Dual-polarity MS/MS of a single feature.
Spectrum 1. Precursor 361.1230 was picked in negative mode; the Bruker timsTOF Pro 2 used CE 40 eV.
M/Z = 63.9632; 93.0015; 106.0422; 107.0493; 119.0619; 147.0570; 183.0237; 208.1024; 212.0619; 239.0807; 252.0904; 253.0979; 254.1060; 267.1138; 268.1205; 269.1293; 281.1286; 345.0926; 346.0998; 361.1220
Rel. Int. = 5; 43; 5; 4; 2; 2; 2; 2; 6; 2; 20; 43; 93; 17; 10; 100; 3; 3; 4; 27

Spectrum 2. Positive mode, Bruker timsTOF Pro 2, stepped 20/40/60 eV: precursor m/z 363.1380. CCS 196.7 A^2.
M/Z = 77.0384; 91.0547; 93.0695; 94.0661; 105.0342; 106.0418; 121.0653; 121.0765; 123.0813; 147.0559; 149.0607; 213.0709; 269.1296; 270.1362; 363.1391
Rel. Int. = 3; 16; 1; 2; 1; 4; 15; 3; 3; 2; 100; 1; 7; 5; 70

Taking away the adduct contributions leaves 362.1303 from 361.1230 as [M-H]-, 362.1307 from 363.1380 as [M+H]+.
{"formula": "C18H22N2O4S", "fragments": "from the [M-H]- precursor, 269.1293 C16H17N2O2-; 254.1060 C15H14N2O2-; 253.0979 C15H13N2O2-; 252.0904 C15H12N2O2-; 93.0015 C2H5O2S-", "smiles": "CCS(=O)(=O)Nc1ccc(NC(=O)c2ccc(C)c(OC)c2)cc1C", "name": "N-(4-ethanesulfonamido-3-methylphenyl)-3-methoxy-4-methylbenzamide"}
